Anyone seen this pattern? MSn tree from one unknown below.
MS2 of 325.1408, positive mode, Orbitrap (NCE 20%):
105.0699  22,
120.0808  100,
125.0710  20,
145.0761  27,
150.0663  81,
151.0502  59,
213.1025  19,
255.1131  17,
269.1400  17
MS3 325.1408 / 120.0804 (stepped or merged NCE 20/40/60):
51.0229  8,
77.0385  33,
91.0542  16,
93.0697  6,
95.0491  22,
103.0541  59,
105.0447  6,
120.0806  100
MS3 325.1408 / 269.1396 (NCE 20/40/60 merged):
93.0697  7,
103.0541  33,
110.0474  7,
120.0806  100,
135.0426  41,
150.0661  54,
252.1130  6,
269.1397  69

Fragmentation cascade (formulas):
C16H17N6O2+, minus C8H7N5O2 gives C8H10N+
C16H17N6O2+, minus CN2O gives C15H17N4O+
Name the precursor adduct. [M+H]+. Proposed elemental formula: C16H16N6O2. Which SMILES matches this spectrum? COc1ncccc1NC(=O)C(Cc1ccccc1)n1cnnn1.
